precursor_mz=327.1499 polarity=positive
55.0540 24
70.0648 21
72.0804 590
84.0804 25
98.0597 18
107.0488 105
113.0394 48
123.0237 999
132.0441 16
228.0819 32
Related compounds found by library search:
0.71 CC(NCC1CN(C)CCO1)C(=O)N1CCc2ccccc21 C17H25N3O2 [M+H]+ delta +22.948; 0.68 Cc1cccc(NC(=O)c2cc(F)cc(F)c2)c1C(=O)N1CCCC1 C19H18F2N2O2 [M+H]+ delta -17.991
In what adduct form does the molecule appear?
[M+H]+
Formula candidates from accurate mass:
C12H27N2O4PS (-0.9 ppm), C19H19FN2O2 (-1.3 ppm), C11H21ClF2N6O (-2.2 ppm), C15H28Cl2O3 (+3.3 ppm), C12H19FN8S (-3.4 ppm); 24 CHNOPSFCl formulas within 5 ppm
Predicted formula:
C19H19FN2O2
Can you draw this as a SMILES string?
O=C(Nc1ccc(CC(=O)N2CCCC2)cc1)c1cccc(F)c1
Which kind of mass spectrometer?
Orbitrap ID-X
Energy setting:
60% (normalized)
